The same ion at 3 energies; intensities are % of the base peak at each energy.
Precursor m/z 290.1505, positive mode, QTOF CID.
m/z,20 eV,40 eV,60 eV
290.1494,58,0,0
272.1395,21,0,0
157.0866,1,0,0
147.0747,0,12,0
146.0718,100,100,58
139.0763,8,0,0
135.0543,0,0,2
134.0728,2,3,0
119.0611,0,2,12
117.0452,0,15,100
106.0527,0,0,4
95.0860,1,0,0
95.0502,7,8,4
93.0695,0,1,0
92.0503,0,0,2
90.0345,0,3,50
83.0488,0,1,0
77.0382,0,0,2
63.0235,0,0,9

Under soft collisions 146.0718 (C8H8N3+) leads; under hard collisions 117.0452 (C7H5N2+) leads.
adduct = [M+H]+
fragments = 272.1395 C15H18N3O2+, 146.0718 C8H8N3+, 119.0611 C7H7N2+, 117.0452 C7H5N2+, 90.0345 C6H4N+
formula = C15H19N3O3
smiles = Cc1nc(NCC(C(=O)O)C2CCOCC2)ccc1C#N
